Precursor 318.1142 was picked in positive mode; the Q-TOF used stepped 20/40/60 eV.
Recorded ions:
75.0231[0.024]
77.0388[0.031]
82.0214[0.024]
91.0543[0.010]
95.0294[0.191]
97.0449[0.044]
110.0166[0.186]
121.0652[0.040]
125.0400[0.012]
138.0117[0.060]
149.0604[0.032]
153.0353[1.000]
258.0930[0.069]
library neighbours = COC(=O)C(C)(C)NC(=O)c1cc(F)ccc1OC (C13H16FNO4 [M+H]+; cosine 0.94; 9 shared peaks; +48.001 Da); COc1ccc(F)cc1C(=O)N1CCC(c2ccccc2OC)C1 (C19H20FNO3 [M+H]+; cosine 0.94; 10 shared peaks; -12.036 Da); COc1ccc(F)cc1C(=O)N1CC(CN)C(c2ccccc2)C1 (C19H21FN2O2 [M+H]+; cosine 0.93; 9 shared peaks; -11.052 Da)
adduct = [M+H]+
neutral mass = 317.1063
candidate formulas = C9H18ClF2N5O3 (+0.9 ppm), C17H16FNO4 (+1.9 ppm), C15H21F2NS2 (-4.5 ppm), C17H17ClFN3 (-8.1 ppm); 53 CHNOPSFCl formulas within 10 ppm
formula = C17H16FNO4
diagnostic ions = 77.0388 = phenyl
smiles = COC(=O)C(NC(=O)c1cc(F)ccc1OC)c1ccccc1
